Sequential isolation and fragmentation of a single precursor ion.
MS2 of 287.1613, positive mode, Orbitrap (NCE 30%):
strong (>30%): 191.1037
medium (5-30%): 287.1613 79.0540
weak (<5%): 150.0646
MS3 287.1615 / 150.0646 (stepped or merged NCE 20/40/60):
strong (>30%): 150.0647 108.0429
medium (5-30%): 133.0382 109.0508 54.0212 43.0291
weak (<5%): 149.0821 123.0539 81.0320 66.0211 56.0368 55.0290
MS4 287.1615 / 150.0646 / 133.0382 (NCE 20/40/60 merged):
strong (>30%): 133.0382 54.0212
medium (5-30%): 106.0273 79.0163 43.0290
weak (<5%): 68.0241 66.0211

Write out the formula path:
C14H19N6O+, minus C9H13O gives C5H6N6+, minus H3N gives C5H3N5+
How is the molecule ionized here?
[M+H]+
What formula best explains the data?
C14H18N6O
Classification:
Nucleosides, nucleotides, and analogues > Nucleoside and nucleotide analogues > Cyclopentyl nucleosides
Annotation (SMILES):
Nc1nc(NC2CC2)c2ncn(C3C=CC(CO)C3)c2n1
Compound:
abacavir
